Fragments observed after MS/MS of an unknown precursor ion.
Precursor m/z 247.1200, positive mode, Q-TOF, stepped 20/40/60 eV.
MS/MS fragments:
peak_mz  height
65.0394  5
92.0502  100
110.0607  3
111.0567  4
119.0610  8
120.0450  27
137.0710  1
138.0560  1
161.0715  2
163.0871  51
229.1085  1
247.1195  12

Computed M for [M+H]+: 247.1200 - 1.0073 = 246.1127
Against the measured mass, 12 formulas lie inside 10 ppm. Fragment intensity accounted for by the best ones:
C9H15FN4O3 -0.4 ppm, 57%
C10H19N2O3P -2.5 ppm, 56%
C12H14N4O2 +4.3 ppm, 100%
C7H15ClN8 +7.7 ppm, 92%
The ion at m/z 111.0567 discriminates the candidates: C12H14N4O2 gives C5H7N2O+, while C7H15ClN8 offers no subformula.
Best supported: C12H14N4O2, mass error +4.3 ppm, RDBE 8.
Product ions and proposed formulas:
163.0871 C9H11N2O+, loss of C3H4N2O
120.0450 C7H6NO+, loss of C5H9N3O
119.0610 C7H7N2+, loss of C5H8N2O2
111.0567 C5H7N2O+, loss of C7H8N2O
92.0502 C6H6N+, loss of C6H9N3O2
The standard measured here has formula C12H14N4O2 and structure Cc1cccc(C(=O)NC(C)c2nc(C)no2)n1.
